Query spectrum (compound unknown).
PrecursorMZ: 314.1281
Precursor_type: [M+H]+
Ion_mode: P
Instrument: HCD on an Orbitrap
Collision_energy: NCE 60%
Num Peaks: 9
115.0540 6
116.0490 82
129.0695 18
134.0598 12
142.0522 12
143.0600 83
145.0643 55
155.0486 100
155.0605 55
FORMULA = C20H15N3O
SMILES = c12ccccc1[nH]cc2C=NNC(=O)c1cccc2ccccc12
